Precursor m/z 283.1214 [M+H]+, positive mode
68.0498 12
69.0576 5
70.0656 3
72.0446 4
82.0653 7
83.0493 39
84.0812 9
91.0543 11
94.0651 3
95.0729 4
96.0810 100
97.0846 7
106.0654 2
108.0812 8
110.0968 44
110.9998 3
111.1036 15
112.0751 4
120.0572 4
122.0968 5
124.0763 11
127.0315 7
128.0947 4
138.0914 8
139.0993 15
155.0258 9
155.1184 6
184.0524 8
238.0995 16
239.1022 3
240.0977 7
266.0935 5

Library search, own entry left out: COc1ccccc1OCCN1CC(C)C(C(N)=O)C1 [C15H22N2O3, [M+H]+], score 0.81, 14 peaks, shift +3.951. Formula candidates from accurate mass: C7H19ClN8S (-0.2 ppm), C14H19ClN2O2 (+2.2 ppm), C11H23ClN2O2S (-9.8 ppm); 28 CHNOPSFCl formulas within 10 ppm. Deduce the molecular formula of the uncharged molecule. C14H19ClN2O2. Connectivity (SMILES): CC1CN(CCOc2ccc(Cl)cc2)CC1C(N)=O. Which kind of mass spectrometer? Bruker timsTOF Pro 2. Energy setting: 40 eV. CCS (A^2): 168.6.
